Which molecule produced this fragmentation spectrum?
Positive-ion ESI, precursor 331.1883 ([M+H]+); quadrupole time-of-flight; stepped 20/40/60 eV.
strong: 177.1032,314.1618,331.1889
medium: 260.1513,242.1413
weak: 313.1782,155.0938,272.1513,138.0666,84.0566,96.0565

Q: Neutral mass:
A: 330.1804
Q: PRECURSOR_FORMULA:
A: C16H23N6O2+
Q: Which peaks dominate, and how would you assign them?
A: 314.1618 C16H20N5O2+, 313.1782 C16H21N6O+, 272.1513 C14H18N5O+, 260.1513 C13H18N5O+, 242.1413 C13H16N5+, 177.1032 C10H13N2O+, 155.0938 C6H11N4O+
Q: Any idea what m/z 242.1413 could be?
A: C13H16N5+
Q: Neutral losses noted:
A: H3N (ammonia) to 314.1618; H2O (water) to 313.1782
Q: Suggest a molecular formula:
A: C16H22N6O2
Q: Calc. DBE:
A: 9
Q: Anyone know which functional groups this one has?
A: amide, pyrazole
Q: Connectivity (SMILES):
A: NC(=O)CCn1ccc(NC(=O)c2cc(C3CCCCC3)n[nH]2)n1
